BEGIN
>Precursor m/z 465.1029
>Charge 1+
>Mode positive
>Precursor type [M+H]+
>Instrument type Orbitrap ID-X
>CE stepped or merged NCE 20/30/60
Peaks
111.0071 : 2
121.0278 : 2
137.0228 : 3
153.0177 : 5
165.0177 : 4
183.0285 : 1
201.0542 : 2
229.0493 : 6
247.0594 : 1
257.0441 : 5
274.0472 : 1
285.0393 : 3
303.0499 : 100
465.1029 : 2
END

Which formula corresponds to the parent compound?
C21H20O12
What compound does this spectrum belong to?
Quercimeritrin
Identify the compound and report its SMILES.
O=c1c(O)c(-c2ccc(O)c(O)c2)oc2cc(OC3OC(CO)C(O)C(O)C3O)cc(O)c12
Natural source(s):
Salix purpurea, Salix pentandroides, Salix caprea, among others
